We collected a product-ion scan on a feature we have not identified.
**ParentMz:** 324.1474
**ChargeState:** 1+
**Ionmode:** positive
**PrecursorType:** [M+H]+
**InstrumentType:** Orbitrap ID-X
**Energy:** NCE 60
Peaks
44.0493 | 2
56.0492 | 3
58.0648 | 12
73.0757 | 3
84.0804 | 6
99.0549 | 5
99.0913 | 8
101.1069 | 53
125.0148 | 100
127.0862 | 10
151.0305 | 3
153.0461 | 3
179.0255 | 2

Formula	C16H22ClN3O2
Smiles	C(c1cccc(Cl)c1)C(C)C(=O)N1CCCN(C(N)=O)CC1
